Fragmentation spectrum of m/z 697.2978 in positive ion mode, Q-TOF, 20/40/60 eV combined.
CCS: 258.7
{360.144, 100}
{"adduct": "[2M+Na]+", "neutral_mass": "337.1539", "formula": "C18H19N5O2"}
